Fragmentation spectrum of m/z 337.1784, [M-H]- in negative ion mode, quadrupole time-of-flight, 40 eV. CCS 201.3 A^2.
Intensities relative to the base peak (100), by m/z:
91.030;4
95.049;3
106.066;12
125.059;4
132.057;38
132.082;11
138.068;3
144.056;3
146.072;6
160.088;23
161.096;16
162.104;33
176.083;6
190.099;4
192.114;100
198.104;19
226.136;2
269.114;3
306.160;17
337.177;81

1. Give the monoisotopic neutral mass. 338.1855
2. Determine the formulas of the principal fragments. 192.114 C10H14N3O-; 162.104 C9H12N3-; 132.057 C7H6N3-
3. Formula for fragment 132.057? C7H6N3-
4. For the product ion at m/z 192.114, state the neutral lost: C8H7N3
5. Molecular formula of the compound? C18H22N6O
6. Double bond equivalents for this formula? 11
7. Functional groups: methoxy; aniline nitrogen; nitrile; pyridine; pyrrolidine
8. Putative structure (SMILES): C1C(c2nc(COC)n[nH]2)C(C2CC2)CN1c1ccc(C#N)c(C)n1
